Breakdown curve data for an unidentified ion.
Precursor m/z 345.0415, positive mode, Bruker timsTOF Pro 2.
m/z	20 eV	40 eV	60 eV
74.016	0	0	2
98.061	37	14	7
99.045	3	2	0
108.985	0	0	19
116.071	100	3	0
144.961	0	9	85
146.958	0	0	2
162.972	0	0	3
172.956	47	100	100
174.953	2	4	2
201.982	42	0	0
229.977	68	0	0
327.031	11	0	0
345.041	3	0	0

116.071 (C5H10NO2+) rules the low-energy spectrum, and 172.956 (C7H3Cl2O+) rules the high-energy one.
Q: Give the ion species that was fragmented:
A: [M+H]+
Q: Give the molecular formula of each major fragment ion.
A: 327.031 C14H13Cl2N2O3+, 229.977 C9H6Cl2NO2+, 201.982 C8H6Cl2NO+, 172.956 C7H3Cl2O+, 144.961 C6H3Cl2+, 116.071 C5H10NO2+, 108.985 C6H2Cl+, 98.061 C5H8NO+
Q: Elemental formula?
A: C14H14Cl2N2O4
Q: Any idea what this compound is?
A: (1s,3s)-3-{2-[(3,4-dichlorophenyl)formamido]acetamido}cyclobutane-1-carboxylic acid
Q: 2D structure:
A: C(=O)(NCC(=O)NC1CC(C(=O)O)C1)c1ccc(Cl)c(Cl)c1
